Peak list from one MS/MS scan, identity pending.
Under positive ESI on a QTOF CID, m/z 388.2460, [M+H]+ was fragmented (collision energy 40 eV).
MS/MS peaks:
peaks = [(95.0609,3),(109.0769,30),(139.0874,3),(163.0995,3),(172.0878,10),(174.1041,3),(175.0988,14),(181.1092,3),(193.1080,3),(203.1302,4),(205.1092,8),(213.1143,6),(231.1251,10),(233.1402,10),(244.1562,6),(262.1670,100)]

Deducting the [M+H]+ adduct from the precursor gives 388.2460 - 1.0073 = 387.2387 Da.
Got 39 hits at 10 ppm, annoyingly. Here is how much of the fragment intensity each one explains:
C19H29N7O2 +1.2 ppm, 100%
C16H30FN7O3 -1.8 ppm, 93%
C19H37N3OS2 +2.4 ppm, 80%
C17H28F3N7 +7.5 ppm, 88%
C19H34FN3O2S +8.1 ppm, 90%
The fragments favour C19H29N7O2 (+1.2 ppm; RDBE 9).
The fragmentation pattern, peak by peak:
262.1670 C13H20N5O+, loss of C6H10N2O
233.1402 C12H17N4O+, loss of C7H13N3O
231.1251 C12H15N4O+, loss of C7H15N3O
175.0988 C9H11N4+, loss of C10H19N3O2
109.0769 C6H9N2+, loss of C13H21N5O2
Fragmentation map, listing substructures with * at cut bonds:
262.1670 *CNC1CCN(c2nc(C(=O)NC)nc(C)c2C)C1
233.1402 *C1CCN(c2nc(C(=O)NC)nc(C)c2C)C1
231.1251 *C1CCN(c2nc(C(=O)NC)nc(C)c2C)C1
175.0988 *N1CCC(NCc2c(C)cnn2*)C1
Match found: C19H29N7O2 / CNC(=O)c1nc(C)c(C)c(N2CCC(NCc3c(C)cnn3COC)C2)n1
